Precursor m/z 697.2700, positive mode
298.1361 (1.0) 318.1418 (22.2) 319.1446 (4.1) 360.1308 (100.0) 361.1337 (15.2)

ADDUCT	[2M+Na]+
FORMULA	C17H18F3N3O
FRAGMENTS	318.1418 C17H18F2N3O+
GROUPS	amide; benzene ring; pyrazole; trifluoromethyl
SMILES	c1cccc(C(N(C)C(=O)c2cc3n(n2)CCCC3)C(F)(F)F)c1
INSTRUMENT	Bruker timsTOF Pro 2
COLLISION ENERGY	60 eV
CCS	258.6
